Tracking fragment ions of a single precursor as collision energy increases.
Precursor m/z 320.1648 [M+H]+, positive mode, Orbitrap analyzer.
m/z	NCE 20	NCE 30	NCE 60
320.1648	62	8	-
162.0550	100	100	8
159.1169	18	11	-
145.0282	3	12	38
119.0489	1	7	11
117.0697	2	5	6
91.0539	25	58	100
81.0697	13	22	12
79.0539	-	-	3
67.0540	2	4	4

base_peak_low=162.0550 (C9H8NO2+); base_peak_high=91.0539 (C7H7+)
Fragments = 162.0550 C9H8NO2+; 159.1169 C12H15+; 145.0282 C9H5O2+; 119.0489 C8H7O+; 91.0539 C7H7+; 81.0697 C6H9+
Formula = C21H21NO2
Smiles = O=C(NCC1(c2ccccc2)CCCC1)c1cc2ccccc2o1
